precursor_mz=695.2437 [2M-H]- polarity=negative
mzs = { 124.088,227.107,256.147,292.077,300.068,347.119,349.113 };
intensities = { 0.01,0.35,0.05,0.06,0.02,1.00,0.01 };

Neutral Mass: 348.1256
Formula: C16H20N4O3S
Smiles: Cc1nn(C)c(NC(=O)c2cccc(S(=O)(=O)NC3CC3)c2)c1C
Instrument: Bruker timsTOF Pro 2
Collision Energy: 20/40/60 eV combined
Ccs: 249.8
